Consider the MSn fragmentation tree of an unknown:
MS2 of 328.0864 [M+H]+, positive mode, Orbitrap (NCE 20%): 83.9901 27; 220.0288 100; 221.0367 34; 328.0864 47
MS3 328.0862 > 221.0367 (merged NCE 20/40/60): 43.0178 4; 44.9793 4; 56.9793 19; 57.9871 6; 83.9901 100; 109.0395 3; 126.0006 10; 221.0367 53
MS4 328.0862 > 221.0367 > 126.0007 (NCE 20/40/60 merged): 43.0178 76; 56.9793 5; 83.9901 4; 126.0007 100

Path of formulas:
C15H14N5O2S+ -(C7H7O)-> C8H7N5OS+
Formula: C15H13N5O2S
Smiles: Cc1ccc(OCc2nnc3sc(-c4cc(C)on4)nn23)cc1
